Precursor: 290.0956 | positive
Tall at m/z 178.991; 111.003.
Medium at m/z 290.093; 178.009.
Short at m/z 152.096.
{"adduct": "[M+H-NH3]+", "neutral_mass": "306.1150", "candidate_formulas": "C14H18N4O2S (-0.6 ppm), C14H24ClO3P (-0.9 ppm), C7H21ClFN6O2P (+4.1 ppm), C11H17ClF2N6 (-7.4 ppm), C9H16ClFN8O (+9.5 ppm); 42 CHNOPSFCl formulas within 10 ppm", "formula": "C14H18N4O2S", "name": "N-[2-(aminomethyl)cyclohexyl]-5-oxo-5H-[1,3]thiazolo[3,2-a]pyrimidine-6-carboxamide", "smiles": "NCC1CCCCC1NC(=O)c1cnc2sccn2c1=O", "instrument": "Bruker timsTOF Pro 2", "collision_energy": "40 eV", "ccs": "160.9"}
